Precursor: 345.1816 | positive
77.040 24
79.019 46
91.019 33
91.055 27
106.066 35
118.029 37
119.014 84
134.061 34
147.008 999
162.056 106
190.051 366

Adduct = [M+H]+
Neutral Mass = 344.1736
Candidate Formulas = C10H26FN6O4P (+1.8 ppm), C19H24N2O4 (+2.1 ppm), C15H28F3O3P (+4.4 ppm), C12H21FN8O3 (+6.6 ppm), C12H29FN4O2S2 (+7.9 ppm); 53 CHNOPSFCl formulas within 10 ppm
Formula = C19H24N2O4
Rdbe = 9
Groups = amide, lactam, benzene ring, piperidine
Name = 7-{3-oxa-9-azaspiro[5.5]undecane-9-carbonyl}-2,3,4,5-tetrahydro-1,4-benzoxazepin-5-one
Smiles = C1CC2(CCO1)CCN(C(=O)c1ccc3c(c1)C(=O)NCCO3)CC2
Instrument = Bruker timsTOF Pro 2
Collision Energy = 60 eV
Ccs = 187.7
